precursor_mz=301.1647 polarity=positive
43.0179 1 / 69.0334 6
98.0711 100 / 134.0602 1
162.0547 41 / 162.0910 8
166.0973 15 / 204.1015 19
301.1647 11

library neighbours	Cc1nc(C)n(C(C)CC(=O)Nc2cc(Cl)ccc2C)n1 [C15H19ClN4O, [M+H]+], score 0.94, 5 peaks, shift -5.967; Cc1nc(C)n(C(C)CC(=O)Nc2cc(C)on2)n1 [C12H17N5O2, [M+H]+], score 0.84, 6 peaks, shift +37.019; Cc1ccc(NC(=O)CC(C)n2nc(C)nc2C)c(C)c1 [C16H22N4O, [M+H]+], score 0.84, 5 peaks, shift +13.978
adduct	[M+H]+
neutral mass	300.1586
candidate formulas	C11H21ClN8 (-1.2 ppm), C12H25FO7 (-3.4 ppm), C9H25N4O5P (+3.9 ppm), C16H20N4O2 (-4.0 ppm), C16H25FO2S (+5.0 ppm); 17 CHNOPSFCl formulas within 5 ppm
formula	C16H20N4O2
fragments	204.1015 C12H14NO2+, 166.0973 C8H12N3O+, 162.0910 C10H12NO+, 162.0547 C9H8NO2+, 98.0711 C4H8N3+
smiles	Cc1nc(C)nn1C(C)CC(=O)Nc1cccc(C(C)=O)c1
instrument	Orbitrap ID-X
collision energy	30% (normalized)
